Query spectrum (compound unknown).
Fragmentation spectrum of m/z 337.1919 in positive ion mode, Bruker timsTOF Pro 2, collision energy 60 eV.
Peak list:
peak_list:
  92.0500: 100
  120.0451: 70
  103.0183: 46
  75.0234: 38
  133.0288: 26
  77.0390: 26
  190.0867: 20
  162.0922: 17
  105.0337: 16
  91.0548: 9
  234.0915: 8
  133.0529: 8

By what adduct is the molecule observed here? [M+H]+. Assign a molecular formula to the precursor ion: C21H25N2O2+. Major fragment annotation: 133.0288 C8H5O2+, 120.0451 C7H6NO+, 103.0183 C7H3O+, 92.0500 C6H6N+, 75.0234 C6H3+. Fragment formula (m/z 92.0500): C6H6N+. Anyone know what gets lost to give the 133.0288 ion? C13H20N2. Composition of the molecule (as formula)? C21H24N2O2. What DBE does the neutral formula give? 11. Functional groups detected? amide, benzene ring. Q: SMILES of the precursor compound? O=C(NCCC)c1cccc(C(=O)N2CCc3cc(C)c(C)cc32)c1.
